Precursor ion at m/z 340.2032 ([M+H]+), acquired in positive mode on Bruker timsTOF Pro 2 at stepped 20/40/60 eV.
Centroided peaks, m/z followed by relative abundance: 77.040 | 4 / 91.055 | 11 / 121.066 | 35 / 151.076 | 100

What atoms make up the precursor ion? C20H26N3O2+
Which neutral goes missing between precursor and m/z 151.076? C11H15N3
Chemical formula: C20H25N3O2
What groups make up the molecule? methoxy; secondary amine; benzene ring; imidazole
Proposed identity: [1-(1H-1,3-benzodiazol-2-yl)-2-methylpropyl][(2,4-dimethoxyphenyl)methyl]amine
Structural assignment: COc1ccc(CNC(c2nc3ccccc3[nH]2)C(C)C)c(OC)c1
